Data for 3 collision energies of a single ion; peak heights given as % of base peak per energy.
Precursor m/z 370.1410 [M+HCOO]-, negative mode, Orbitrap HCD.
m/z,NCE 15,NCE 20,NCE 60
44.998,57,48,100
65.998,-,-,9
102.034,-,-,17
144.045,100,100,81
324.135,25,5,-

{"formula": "C18H19N3O3", "smiles": "Cn1cccc1C(O)CCNC(=O)c1cc(-c2ccccc2)on1"}
